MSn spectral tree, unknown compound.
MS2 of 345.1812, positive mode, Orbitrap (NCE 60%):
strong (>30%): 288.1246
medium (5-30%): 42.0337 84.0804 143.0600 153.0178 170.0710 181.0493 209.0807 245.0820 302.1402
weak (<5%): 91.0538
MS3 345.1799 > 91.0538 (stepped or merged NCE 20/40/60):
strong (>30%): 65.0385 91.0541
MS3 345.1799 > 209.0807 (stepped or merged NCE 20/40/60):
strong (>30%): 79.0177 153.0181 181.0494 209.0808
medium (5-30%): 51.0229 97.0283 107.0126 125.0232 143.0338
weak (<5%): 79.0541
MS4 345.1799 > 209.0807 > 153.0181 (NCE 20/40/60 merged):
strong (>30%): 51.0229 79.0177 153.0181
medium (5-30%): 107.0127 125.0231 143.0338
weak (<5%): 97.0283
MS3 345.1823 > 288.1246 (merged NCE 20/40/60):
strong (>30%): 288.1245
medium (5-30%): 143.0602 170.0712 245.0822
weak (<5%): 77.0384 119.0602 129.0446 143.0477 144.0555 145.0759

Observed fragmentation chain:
C20H21N6+ -(C8H12N2)-> C12H9N4+
C20H21N6+ -(C3H7N)-> C17H14N5+
Question: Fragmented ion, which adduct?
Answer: [M+H]+
Question: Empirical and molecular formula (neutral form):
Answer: C20H20N6
Question: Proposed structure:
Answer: CN1CCN(c2nc3ccccc3c3nc(-c4ccccc4)nn23)CC1
